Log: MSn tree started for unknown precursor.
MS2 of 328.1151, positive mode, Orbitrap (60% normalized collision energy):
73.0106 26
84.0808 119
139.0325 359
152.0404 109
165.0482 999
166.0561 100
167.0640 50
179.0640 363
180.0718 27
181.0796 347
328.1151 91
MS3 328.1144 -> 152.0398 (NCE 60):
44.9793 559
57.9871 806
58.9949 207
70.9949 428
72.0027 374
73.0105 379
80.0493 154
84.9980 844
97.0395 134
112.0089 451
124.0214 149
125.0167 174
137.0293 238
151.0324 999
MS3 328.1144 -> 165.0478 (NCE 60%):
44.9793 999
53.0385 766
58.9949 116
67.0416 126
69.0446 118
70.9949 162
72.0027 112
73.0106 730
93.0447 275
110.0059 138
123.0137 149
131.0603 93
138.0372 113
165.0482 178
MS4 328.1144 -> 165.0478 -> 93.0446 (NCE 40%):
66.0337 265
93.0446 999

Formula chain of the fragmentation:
C14H22N3O2S2+ -(C6H13NO2S)-> C8H9N2S+
Ion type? [M+H]+
Identify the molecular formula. C14H21N3O2S2
Structure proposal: Cc1cn2c(S(=O)(=O)N3CCCCC3)c(C(C)C)nc2s1
Identity: 1-{[2-METHYL-6-(PROPAN-2-YL)IMIDAZO[2,1-B][1,3]THIAZOL-5-YL]SULFONYL}PIPERIDINE
